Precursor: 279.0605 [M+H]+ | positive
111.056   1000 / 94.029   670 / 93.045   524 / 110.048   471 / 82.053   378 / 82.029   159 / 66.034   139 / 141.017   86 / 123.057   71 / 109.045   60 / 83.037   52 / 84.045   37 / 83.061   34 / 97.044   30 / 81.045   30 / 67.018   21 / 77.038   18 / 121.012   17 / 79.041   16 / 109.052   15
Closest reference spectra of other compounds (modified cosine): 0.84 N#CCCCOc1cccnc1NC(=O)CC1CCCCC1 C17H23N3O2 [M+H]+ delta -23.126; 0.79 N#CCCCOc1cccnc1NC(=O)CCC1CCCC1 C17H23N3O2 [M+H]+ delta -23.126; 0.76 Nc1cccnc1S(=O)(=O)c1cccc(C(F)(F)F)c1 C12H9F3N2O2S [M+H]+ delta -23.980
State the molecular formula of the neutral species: C13H11FN2O2S
Major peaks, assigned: 111.056 C5H7N2O+, 94.029 C5H4NO+, 93.045 C5H5N2+
Identify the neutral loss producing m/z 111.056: C8H5FOS
Assigned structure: O=C(CSc1ccc(F)cc1)Nc1ncccc1O
Instrument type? Bruker timsTOF Pro 2
Which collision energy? 60 eV
CCS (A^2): 159.5
